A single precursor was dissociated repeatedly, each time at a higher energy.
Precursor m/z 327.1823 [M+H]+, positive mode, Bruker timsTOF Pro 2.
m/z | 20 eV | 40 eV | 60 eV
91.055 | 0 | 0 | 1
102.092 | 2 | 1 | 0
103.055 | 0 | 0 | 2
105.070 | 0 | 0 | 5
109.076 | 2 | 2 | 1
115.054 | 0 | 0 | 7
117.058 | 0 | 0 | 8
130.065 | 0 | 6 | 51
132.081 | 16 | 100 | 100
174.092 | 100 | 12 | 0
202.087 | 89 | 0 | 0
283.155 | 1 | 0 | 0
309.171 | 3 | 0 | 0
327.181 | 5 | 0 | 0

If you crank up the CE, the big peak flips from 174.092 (C11H12NO+) to 132.081 (C9H10N+).
Best-fit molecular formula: C18H22N4O2
Report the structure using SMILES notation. CC(=O)N1Cc2ccccc2CC1C(=O)NCCCn1cccn1
